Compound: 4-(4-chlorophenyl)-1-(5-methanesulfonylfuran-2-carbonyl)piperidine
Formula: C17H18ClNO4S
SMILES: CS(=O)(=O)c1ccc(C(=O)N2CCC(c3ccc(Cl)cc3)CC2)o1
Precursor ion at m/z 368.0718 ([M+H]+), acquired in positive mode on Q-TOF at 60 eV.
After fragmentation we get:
111.0081 100
172.9911 37
82.0051 28
129.0701 24
125.0158 24
115.0545 13
116.0620 13
128.0623 11
CCS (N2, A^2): 193.4
